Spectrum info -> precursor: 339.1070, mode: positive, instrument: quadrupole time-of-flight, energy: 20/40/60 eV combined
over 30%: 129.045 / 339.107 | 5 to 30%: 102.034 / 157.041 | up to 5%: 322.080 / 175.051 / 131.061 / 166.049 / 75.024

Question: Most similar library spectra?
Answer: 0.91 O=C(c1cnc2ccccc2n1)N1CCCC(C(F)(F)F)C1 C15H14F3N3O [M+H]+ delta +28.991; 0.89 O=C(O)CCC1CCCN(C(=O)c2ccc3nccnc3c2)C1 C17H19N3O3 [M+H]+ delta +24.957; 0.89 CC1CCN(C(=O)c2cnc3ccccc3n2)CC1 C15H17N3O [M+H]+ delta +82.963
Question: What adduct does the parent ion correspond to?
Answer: [M+H]+
Question: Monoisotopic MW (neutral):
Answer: 338.0991
Question: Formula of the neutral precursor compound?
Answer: C15H13F3N4O2
Question: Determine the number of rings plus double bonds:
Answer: 10
Question: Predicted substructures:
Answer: amide; benzene ring; pyrrolidine; trifluoromethyl
Question: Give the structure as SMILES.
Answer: NC(=O)C1CN(C(=O)c2cnc3ccccc3n2)CC1C(F)(F)F
